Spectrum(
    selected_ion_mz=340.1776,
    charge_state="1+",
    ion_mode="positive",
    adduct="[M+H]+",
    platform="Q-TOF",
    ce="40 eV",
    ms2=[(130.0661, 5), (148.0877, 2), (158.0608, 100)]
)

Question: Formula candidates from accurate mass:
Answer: C9H23FN9O2P (+2.0 ppm), C18H21N5O2 (+2.4 ppm), C12H26ClN5O4 (+8.8 ppm); 33 CHNOPSFCl formulas within 10 ppm
Question: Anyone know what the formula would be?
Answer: C18H21N5O2
Question: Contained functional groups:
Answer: amide, alcohol, benzene ring, indole
Question: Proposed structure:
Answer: Cn1cc(C(=O)NCC2CC(c3nnc[nH]3)CC2O)c2ccccc21
